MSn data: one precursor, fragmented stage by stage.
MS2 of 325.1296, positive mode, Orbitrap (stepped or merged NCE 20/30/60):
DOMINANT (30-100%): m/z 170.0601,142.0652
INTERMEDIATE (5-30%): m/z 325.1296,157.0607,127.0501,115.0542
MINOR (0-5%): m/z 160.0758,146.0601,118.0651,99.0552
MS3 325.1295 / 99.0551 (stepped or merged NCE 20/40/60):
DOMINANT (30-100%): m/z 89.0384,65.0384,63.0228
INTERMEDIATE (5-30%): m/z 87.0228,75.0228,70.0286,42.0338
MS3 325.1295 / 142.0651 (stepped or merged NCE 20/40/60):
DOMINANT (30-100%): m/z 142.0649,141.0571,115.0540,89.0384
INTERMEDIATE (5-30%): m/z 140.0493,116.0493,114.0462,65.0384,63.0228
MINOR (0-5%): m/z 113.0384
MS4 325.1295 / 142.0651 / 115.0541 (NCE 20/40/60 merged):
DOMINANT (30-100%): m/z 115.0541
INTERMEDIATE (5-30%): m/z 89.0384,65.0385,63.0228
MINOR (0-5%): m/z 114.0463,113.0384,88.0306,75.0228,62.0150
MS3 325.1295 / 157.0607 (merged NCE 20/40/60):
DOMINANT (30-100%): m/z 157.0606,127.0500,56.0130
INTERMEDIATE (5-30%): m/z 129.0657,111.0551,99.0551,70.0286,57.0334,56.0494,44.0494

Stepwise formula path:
C17H17N4O3+, minus C13H10N2O2 gives C4H7N2O+
C17H17N4O3+, minus C7H9N3O3 gives C10H8N+, minus CHN gives C9H7+
Note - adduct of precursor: [M+H]+. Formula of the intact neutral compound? C17H16N4O3. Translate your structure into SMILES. O=C(c1ccc(-n2cccc2)cc1)N1CC(N2C(=O)CNC2=O)C1.
